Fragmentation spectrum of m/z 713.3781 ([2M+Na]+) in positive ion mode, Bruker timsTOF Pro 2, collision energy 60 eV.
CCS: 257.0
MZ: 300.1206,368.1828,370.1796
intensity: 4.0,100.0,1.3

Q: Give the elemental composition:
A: C20H27NO4
Q: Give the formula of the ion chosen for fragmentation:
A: C40H54N2NaO8+
Q: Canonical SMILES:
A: CC1(C(=O)O)CCN(C(=O)CCc2cccc(OC3CCCC3)c2)C1
Q: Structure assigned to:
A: 1-{3-[3-(cyclopentyloxy)phenyl]propanoyl}-3-methylpyrrolidine-3-carboxylic acid
